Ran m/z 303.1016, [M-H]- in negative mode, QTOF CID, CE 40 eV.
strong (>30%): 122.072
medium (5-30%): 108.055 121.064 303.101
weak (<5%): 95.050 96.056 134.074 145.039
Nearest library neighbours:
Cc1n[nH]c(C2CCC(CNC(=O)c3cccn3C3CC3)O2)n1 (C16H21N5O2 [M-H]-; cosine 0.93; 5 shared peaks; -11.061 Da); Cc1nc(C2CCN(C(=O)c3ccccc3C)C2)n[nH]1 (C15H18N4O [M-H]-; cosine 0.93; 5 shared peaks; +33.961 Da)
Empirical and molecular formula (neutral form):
C15H17ClN4O
Exercise: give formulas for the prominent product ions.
122.072 C6H8N3-; 108.055 C5H6N3-; 96.056 C4H6N3-
Proposed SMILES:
Cc1nc(C2CCN(C(=O)c3ccc(Cl)c(C)c3)C2)n[nH]1
